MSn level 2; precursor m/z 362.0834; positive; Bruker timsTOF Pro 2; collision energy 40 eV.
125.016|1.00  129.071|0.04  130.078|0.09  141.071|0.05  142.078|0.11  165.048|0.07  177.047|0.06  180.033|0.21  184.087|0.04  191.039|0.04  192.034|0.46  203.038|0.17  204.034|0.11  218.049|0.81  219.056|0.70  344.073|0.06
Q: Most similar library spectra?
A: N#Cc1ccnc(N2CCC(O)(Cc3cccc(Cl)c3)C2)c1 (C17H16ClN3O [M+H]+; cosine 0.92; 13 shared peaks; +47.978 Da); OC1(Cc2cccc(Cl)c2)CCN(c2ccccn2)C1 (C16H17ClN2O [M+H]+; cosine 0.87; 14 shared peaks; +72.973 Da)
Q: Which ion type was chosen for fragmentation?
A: [M+H]+
Q: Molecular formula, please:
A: C18H17Cl2N3O
Q: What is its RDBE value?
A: 11
Q: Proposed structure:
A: Cc1c(Cl)cnc(N2CCC(O)(Cc3cccc(Cl)c3)C2)c1C#N
